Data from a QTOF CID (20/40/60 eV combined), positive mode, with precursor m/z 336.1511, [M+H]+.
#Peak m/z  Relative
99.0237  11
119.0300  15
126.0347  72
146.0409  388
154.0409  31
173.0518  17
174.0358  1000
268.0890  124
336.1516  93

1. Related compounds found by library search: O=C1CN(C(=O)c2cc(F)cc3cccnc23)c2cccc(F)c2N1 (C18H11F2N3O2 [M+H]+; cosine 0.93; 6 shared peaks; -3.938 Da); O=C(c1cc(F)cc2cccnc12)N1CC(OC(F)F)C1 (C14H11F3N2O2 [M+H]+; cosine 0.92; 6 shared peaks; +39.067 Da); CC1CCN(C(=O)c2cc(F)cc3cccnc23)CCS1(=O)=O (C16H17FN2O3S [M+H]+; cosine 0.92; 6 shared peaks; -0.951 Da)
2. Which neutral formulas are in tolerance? C11H21N5O7 (-0.8 ppm), C20H18FN3O (+1.3 ppm), C12H25N5O2S2 (-3.4 ppm), C10H22N7O4P (-9.7 ppm); 44 CHNOPSFCl formulas within 10 ppm
3. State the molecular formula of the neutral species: C20H18FN3O
4. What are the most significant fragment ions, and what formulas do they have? 268.0890 C15H11FN3O+, 174.0358 C10H5FNO+, 146.0409 C9H5FN+
5. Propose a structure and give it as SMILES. O=C(c1cc(F)cc2cccnc12)N(c1ccccn1)C1CCCC1
